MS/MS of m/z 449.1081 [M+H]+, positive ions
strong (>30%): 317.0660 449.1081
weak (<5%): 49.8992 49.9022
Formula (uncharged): C21H20O11
Write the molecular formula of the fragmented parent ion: C21H21O11+
Write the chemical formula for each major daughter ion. 317.0660 C16H13O7+
Biosynthetic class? Shikimates and Phenylpropanoids > Flavonoids > Flavonols
Predicted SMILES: COc1c(-c2ccc(O)c(OC3OCC(O)C(O)C3O)c2)oc2cc(O)cc(O)c2c1=O
Substance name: Quercetin 3-methyl ether 3'-xyloside
What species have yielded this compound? Nymphaea alba, Dacrycarpus dacrydioides
MS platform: Orbitrap ID-X
Collision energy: 20% (normalized)
